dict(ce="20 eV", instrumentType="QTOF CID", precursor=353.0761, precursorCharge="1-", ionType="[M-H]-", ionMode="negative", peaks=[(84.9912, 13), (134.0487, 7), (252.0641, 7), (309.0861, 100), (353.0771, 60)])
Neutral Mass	354.0827
Precursor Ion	C16H12F3N2O4-
Fragments	309.0861 C15H12F3N2O2-; 134.0487 C7H6N2O-; 84.9912 CF3O-
Formula	C16H13F3N2O4
Smiles	CN(Cc1ccccc1OC(F)(F)F)C(=O)c1ccc(C(=O)O)nc1
